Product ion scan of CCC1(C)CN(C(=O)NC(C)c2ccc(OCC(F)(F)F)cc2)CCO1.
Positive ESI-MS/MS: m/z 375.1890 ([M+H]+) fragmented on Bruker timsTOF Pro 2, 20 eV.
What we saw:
105.066/4
130.123/79 (C7H16NO+)
156.103/10 (C8H14NO2+)
173.129/43 (C8H17N2O2+)
199.145/16 (C10H19N2O2+)
203.069/100 (C10H10F3O+)
375.189/45 (C18H26F3N2O3+)
